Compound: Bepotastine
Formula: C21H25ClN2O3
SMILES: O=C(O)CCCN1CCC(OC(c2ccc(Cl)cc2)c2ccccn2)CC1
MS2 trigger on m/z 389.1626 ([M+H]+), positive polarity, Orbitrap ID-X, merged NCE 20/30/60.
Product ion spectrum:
167.073/100; 202.042/92; 170.118/30; 87.044/11; 124.112/5; 389.163/5; 84.081/4; 186.113/3; 43.018/2
